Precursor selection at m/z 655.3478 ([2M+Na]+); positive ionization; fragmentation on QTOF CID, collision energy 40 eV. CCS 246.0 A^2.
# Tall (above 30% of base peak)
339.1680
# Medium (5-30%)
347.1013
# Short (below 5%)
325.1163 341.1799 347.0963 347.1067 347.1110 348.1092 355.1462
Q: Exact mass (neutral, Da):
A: 316.1787
Q: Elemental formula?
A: C18H24N2O3
Q: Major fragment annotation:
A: 339.1680 C18H24N2NaO3+
